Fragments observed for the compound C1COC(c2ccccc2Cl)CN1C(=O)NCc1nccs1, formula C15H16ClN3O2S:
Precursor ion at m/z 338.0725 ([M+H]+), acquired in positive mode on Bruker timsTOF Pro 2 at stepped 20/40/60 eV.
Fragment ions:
+++ [above 30% of base peak]: m/z 98.0060, 141.0120, 198.0685
++ [5-30%]: m/z 70.0290, 338.0730
+ [below 5%]: m/z 118.0651, 125.0157, 130.0653, 137.0155, 144.0809, 154.0420, 180.0575, 224.0472
Collision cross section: 177.1
